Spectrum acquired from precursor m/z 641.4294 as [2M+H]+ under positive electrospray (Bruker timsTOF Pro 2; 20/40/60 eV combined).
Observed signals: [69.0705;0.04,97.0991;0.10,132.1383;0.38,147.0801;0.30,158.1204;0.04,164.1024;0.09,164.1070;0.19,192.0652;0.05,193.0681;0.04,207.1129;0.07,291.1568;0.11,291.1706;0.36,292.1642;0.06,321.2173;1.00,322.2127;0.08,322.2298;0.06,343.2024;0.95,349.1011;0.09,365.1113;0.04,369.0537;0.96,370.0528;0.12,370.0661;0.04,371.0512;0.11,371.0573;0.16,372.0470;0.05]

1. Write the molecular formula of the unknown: C18H28N2O3
2. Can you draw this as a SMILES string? CC(NC(=O)NC(CCO)C(C)(C)C)C1COc2ccccc21
